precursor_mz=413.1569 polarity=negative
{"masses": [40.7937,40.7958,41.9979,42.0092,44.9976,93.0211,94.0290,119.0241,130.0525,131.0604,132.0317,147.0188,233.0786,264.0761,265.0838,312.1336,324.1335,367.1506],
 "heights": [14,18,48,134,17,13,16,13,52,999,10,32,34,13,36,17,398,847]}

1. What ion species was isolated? [M+HCOO]-
2. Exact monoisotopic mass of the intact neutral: 368.1597
3. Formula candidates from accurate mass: C17H30ClFO3S (-0.3 ppm), C18H20N6O3 (-2.7 ppm), C26H21FO (+2.9 ppm), C18H22F6O (+3.3 ppm), C15H29O8P (-3.6 ppm); 40 CHNOPSFCl formulas within 5 ppm
4. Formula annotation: C18H20N6O3
5. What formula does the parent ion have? C19H21N6O5-
6. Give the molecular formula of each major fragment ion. 367.1506 C18H19N6O3-, 131.0604 C8H7N2-, 130.0525 C8H6N2-
7. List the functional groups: amide; methoxy; benzene ring; pyridine
8. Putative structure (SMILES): COCCOc1cc(C(=O)NCc2nnnn2-c2ccc(C)cc2)ccn1
9. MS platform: Orbitrap ID-X
10. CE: stepped or merged NCE 15/20/60
